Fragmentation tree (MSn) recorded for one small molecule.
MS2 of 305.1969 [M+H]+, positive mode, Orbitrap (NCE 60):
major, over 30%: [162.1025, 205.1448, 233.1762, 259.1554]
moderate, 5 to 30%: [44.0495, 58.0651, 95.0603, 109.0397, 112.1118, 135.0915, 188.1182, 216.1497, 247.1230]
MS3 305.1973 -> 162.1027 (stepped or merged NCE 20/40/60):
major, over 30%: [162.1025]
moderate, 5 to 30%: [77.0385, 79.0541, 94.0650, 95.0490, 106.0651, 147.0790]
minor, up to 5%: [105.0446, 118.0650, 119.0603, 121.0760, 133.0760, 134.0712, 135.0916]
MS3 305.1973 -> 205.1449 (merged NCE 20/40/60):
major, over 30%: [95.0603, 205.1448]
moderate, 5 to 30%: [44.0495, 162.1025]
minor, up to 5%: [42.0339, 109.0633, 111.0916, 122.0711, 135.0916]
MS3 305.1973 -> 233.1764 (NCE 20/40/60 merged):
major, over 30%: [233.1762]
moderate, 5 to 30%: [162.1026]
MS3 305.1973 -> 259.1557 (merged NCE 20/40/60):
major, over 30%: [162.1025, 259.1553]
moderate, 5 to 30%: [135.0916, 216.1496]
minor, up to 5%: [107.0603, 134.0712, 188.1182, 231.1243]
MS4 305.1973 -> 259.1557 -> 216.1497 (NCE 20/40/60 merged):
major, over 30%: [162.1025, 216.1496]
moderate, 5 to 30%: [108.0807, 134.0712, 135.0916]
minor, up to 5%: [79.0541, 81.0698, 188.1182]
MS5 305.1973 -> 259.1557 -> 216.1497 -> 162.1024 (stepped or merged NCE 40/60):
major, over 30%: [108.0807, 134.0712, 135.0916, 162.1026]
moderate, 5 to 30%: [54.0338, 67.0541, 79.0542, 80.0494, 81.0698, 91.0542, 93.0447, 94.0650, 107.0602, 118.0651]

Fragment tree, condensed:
C16H25N4O2+ -(C7H13NO2)-> C9H12N3+
C16H25N4O2+ -(C5H8O2)-> C11H17N4+
C16H25N4O2+ -(C3H4O2)-> C13H21N4+
C16H25N4O2+ -(C2H6O)-> C14H19N4O+ -(CHNO)-> C13H18N3+ -(C4H6)-> C9H12N3+
Which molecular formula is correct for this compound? C16H24N4O2. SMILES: CCOC(=O)NC1CCN(c2ncnc3c2CCCC3)CC1. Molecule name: ethyl N-[1-(5,6,7,8-tetrahydroquinazolin-4-yl)piperidin-4-yl]carbamate.
